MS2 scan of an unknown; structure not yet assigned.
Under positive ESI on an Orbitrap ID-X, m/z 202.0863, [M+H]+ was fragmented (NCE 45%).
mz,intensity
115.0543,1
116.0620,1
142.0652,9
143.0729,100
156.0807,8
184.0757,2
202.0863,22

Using [M+H]+, the arithmetic 202.0863 - 1.0073 gives 201.0790 Da for M.
5 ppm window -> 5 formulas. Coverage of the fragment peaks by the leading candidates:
C12H11NO2 +0.2 ppm, 100%
C4H13ClFN5O -1.2 ppm, 1%
C5H11N7S -3.2 ppm, 0%
C7H14F3NS -4.4 ppm, 0%
C7H12ClN5 +4.5 ppm, 0%
C12H11NO2 explains m/z 143.0729 as C10H9N+, a fragment for which C4H13ClFN5O has no subformula.
Going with C12H11NO2 here - most fragments fit it, +0.2 ppm off, RDBE 8.
Peak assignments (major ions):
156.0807 C11H10N+, loss of formic acid (or H2O + CO) (CH2O2)
143.0729 C10H9N+, loss of C2H3O2
142.0652 C10H8N+, loss of acetic acid (C2H4O2)
Explained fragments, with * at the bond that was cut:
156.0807 *CCc1cncc2ccccc12
143.0729 *Cc1cncc2ccccc12
142.0652 *Cc1cncc2ccccc12
Solution: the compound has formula C12H11NO2 and SMILES O=C(O)CCc1cncc2ccccc12.
